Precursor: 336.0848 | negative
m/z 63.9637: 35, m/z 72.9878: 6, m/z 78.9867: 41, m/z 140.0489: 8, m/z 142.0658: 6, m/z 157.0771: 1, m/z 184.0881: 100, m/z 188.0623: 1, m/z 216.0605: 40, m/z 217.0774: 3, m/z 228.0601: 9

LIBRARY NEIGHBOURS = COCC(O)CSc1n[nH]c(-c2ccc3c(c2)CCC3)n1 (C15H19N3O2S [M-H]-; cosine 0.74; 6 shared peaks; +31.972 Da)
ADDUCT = [M-H]-
FORMULA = C15H19N3O2S2
SMILES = CS(=O)(=O)CCCSc1n[nH]c(-c2ccc3c(c2)CCC3)n1
INSTRUMENT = Bruker timsTOF Pro 2
COLLISION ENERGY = 60 eV
CCS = 183.4
